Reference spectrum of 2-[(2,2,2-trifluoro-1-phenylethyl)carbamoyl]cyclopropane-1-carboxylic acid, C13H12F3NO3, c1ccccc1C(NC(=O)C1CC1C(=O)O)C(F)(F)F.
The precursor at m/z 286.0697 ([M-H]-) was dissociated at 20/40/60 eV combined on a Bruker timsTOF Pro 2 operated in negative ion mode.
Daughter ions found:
strong (>30%): 142.030 162.036 198.056 202.067 226.051 266.063 286.070
medium (5-30%): 172.041
CCS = 159.4
